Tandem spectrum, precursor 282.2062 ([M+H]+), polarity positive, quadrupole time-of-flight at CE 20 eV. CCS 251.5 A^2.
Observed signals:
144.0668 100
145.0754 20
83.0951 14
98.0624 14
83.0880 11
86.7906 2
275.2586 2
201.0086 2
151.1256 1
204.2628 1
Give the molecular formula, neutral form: C16H27NO3. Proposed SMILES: O=C(CNC(=O)C1CC1)OC1CC(C)CCC1C(C)C.
